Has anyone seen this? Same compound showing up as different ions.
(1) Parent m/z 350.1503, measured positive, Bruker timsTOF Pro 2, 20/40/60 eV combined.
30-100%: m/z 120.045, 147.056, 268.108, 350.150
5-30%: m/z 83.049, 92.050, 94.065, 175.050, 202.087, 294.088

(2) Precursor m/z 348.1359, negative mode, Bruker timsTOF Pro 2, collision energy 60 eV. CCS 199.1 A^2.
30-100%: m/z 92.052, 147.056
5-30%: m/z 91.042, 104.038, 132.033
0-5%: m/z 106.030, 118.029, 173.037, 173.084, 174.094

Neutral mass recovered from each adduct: 349.1430 from 350.1503 as [M+H]+, 349.1432 from 348.1359 as [M-H]-.
Formula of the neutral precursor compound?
C20H19N3O3
Propose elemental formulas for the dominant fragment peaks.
from the [M+H]+ precursor, 268.108 C15H14N3O2+; 202.087 C12H12NO2+; 147.056 C8H7N2O+; 120.045 C7H6NO+; 83.049 C5H7O+
Inferred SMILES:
Cc1nc2cc(NC(=O)c3ccc(NC(=O)C4CC4C)cc3)ccc2o1
So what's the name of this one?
N-(2-methyl-1,3-benzoxazol-5-yl)-4-(2-methylcyclopropaneamido)benzamide
